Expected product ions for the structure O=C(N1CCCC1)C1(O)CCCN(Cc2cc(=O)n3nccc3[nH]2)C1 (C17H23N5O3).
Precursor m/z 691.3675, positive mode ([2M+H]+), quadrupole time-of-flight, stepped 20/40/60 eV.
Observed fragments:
high [over 30%]: m/z 346.1876 [C17H24N5O3+]
mid [5 to 30%]: m/z 247.1192 [C12H15N4O2+]
low [up to 5%]: m/z 229.1086 [C12H13N4O+], 257.1033 [C13H13N4O2+]
